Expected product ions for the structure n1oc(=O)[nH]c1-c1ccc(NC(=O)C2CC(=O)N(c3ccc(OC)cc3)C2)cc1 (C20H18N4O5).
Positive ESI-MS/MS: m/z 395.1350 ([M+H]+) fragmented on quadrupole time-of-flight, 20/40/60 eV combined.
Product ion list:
HIGH (> 30 %):
136.076
MID (5–30 %):
395.136, 121.053, 108.057
LOW (≤ 5 %):
190.087, 218.082, 93.058
CCS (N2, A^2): 207.6
